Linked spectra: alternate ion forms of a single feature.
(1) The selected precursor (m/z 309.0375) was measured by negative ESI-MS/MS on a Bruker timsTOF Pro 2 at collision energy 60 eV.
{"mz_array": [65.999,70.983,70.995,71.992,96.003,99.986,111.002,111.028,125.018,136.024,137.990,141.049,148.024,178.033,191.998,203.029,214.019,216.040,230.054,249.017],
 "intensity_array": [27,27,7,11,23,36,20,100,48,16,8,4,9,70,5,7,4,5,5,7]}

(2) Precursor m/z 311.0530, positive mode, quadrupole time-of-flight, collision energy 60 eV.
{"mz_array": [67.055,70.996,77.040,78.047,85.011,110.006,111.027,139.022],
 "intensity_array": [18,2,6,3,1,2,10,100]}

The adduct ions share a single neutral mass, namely 310.0448 from 309.0375 as [M-H]-; 310.0457 from 311.0530 as [M+H]+.
FORMULA: C13H14N2O3S2
FRAGMENTS: from the [M-H]- precursor, 125.018 C5H5N2S-, 111.028 C6H7S-, 111.002 C4H3N2S-, 99.986 C3H2NOS-, 96.003 C5H4S-
SMILES: Cc1cc(C(=O)NCc2nc(C(=O)O)c(C)s2)sc1C
NAME: 2-{[(4,5-dimethylthiophen-2-yl)formamido]methyl}-5-methyl-1,3-thiazole-4-carboxylic acid
